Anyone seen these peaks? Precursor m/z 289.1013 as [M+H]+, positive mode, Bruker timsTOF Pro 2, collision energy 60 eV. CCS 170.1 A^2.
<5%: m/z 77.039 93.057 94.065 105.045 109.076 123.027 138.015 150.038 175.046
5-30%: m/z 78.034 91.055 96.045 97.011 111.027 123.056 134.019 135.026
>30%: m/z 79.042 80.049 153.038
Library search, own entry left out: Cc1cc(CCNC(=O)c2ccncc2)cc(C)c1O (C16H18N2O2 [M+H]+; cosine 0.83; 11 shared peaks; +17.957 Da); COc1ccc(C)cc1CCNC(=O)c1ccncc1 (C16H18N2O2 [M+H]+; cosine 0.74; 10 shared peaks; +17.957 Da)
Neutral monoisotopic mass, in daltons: 288.0932
Formula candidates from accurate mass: C15H16N2O2S (+2.7 ppm), C9H19Cl2FN4O (+7.0 ppm), C8H13FN8OS (+8.0 ppm), C10H14F2N6S (-9.9 ppm); 43 CHNOPSFCl formulas within 10 ppm
Candidate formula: C15H16N2O2S
Deduced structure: CC1(CNC(=O)c2ccncc2)OCCc2sccc21
